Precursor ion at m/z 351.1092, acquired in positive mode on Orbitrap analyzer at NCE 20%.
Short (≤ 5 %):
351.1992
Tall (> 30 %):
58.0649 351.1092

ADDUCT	[M+H]+
NEUTRAL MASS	350.1024
FORMULA	C13H17F3N4O2S
PRECURSOR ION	C13H18F3N4O2S+
DIAGNOSTIC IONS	58.0649 = dimethyliminium
SMILES	CN(C)CC(=O)N1CCN(C(=O)c2csc(C(F)(F)F)n2)CC1
